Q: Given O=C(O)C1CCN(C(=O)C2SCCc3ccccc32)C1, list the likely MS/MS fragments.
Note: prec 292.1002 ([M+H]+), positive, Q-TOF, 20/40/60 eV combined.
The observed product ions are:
98.0609 7
115.0549 53
116.0670 35
134.0192 6
149.0426 100
292.1015 24
